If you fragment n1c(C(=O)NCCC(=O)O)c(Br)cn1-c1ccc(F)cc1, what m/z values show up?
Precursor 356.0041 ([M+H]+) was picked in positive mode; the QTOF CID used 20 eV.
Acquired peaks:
strong (>30%): 266.9569 [C10H5BrFN2O+] 295.9830 [C11H8BrFN3O+] 337.9940 [C13H10BrFN3O2+]
medium (5-30%): 283.9825 [C10H8BrFN3O+] 356.0032 [C13H12BrFN3O3+]
weak (<5%): 265.9729 [C10H6BrFN3+] 284.9676
